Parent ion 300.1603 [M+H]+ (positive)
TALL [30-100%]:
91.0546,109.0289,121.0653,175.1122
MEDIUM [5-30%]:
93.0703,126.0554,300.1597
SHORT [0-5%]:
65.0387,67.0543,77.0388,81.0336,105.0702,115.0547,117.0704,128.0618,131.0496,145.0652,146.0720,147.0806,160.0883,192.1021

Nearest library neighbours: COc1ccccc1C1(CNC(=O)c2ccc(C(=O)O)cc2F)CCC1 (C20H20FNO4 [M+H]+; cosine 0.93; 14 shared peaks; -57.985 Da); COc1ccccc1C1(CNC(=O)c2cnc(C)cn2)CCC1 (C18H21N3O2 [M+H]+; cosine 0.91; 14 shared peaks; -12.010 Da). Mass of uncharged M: 299.1521. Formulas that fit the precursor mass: C18H21NO3 (+2.9 ppm), C13H27F2NS2 (-7.6 ppm), C15H25NO3S (-8.3 ppm); 24 CHNOPSFCl formulas within 10 ppm. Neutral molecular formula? C18H21NO3. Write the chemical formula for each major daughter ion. 175.1122 C12H15O+, 121.0653 C8H9O+, 91.0546 C7H7+. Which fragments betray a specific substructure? 77.0388 = phenyl. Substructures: amide, methoxy, benzene ring, furan. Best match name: N-{[1-(2-methoxyphenyl)cyclobutyl]methyl}-3-methylfuran-2-carboxamide. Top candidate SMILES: N(CC1(c2ccccc2OC)CCC1)C(=O)c1occc1C. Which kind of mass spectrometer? Bruker timsTOF Pro 2. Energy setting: 20/40/60 eV combined. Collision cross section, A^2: 166.7.
